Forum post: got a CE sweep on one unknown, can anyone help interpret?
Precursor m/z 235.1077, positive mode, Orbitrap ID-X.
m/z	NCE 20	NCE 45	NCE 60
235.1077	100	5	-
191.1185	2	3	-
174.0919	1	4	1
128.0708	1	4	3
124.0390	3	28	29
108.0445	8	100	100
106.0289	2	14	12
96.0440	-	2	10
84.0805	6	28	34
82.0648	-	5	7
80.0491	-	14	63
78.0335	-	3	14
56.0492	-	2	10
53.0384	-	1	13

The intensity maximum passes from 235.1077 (C12H15N2O3+) at low energy to 108.0445 (C6H6NO+) at high energy.
Note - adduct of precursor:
[M+H]+
Major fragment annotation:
124.0390 C6H6NO2+; 108.0445 C6H6NO+; 106.0289 C6H4NO+; 84.0805 C5H10N+; 80.0491 C5H6N+; 78.0335 C5H4N+; 56.0492 C3H6N+; 53.0384 C4H5+
From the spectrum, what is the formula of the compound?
C12H14N2O3
Molecular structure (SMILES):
O=C(O)C1CCCCN1C(=O)c1cccnc1
